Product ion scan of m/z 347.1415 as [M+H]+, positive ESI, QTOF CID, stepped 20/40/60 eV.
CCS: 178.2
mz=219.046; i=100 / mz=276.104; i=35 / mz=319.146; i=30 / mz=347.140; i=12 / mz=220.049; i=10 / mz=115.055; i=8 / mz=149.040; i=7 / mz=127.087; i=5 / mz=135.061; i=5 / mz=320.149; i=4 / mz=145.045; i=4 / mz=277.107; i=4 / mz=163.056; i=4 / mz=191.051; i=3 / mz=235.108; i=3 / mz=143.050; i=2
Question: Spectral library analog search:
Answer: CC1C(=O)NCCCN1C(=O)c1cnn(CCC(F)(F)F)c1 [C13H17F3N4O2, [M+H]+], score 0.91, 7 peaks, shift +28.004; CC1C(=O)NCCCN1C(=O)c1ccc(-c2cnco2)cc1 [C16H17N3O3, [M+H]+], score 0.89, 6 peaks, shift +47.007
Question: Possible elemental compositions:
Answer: C10H26N4O5S2 (-0.7 ppm), C20H23ClO3 (+1.9 ppm), C19H23O4P (+2.4 ppm), C18H19FN2O4 (+3.9 ppm), C18H22ClF3O (+8.9 ppm); 81 CHNOPSFCl formulas within 10 ppm
Question: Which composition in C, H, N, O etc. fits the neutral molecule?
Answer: C18H19FN2O4
Question: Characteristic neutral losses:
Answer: CO (carbon monoxide) to 319.146
Question: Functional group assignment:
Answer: amide; lactam; benzene ring; furan; aryl fluoride
Question: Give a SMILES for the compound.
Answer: CC1C(=O)NCCCN1C(=O)c1ccc(COc2ccc(F)cc2)o1
